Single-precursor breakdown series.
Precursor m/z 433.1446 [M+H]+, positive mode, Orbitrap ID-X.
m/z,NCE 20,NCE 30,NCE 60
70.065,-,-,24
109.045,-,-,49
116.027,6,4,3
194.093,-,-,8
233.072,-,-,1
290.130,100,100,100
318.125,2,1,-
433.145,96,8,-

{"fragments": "290.130 C15H17FN3O2+; 109.045 C7H6F+; 70.065 C4H8N+", "formula": "C19H21FN6O3S", "smiles": "Cc1nnc(NC(=O)CN2CCC3(CC2)NC(=O)N(Cc2ccc(F)cc2)C3=O)s1"}
